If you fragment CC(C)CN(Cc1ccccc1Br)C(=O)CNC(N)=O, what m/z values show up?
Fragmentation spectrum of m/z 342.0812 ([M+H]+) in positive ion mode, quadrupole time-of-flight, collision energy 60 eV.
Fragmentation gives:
Intense: 90.046, 168.965
Moderate: 89.039
Ion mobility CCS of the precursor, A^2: 169.6
